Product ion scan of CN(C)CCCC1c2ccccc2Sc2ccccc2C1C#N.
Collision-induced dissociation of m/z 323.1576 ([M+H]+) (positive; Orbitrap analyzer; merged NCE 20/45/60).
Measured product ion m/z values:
mz|Int.
46.0648|3
58.0648|6
129.0694|3
131.0851|6
197.0416|16
203.0726|6
210.0494|3
218.1089|4
221.0417|3
222.0374|10
223.0575|2
236.0528|28
251.0888|13
278.1000|24
323.1573|100
